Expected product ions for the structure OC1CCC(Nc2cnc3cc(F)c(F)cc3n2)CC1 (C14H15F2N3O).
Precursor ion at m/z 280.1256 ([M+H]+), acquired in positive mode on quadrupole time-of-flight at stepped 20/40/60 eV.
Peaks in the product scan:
**s [30-100%]** 165.0263; 182.0528; 280.1260
**m [5-30%]** 79.0548; 81.0706; 88.0187; 138.0152; 166.0232
**w [0-5%]** 77.0393; 155.0420; 262.1161
Ion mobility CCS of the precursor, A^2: 166.2
